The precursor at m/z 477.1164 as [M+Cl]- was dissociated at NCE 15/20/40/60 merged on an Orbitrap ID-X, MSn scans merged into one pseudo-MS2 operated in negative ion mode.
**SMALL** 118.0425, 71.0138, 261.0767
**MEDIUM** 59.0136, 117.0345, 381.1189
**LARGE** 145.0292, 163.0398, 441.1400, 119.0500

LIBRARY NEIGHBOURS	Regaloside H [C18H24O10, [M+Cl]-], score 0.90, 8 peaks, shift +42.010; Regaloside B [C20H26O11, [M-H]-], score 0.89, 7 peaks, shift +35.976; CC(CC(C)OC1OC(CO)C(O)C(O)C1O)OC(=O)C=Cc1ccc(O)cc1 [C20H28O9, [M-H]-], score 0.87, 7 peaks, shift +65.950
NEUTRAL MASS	442.1475
FORMULA	C20H26O11
FRAGMENTS	441.1400 C20H25O11-; 163.0398 C9H7O3-; 145.0292 C9H5O2-
NP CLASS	Shikimates and Phenylpropanoids; Phenylpropanoids (C6-C3)
NAME	Regaloside I
SMILES	CC(=O)OCC(COC1OC(CO)C(O)C(O)C1O)OC(=O)C=Cc1ccc(O)cc1
REPORTED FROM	Lilium auratum
